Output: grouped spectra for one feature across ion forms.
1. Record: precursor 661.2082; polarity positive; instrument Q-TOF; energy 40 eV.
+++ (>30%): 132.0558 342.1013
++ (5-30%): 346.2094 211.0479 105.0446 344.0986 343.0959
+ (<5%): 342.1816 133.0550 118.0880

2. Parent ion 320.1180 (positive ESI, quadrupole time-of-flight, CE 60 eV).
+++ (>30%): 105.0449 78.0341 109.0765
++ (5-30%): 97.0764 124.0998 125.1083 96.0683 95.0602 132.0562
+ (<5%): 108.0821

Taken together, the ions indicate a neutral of 319.1095 from 661.2082 as [2M+Na]+; 319.1107 from 320.1180 as [M+H]+.
1. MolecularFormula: C14H17N5O2S
2. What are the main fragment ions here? from the [2M+Na]+ precursor, 132.0558 C7H6N3+, 105.0446 C6H5N2+
3. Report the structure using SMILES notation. Cc1c(S(=O)(=O)Nc2cnn3ccccc23)c(C)nn1CC
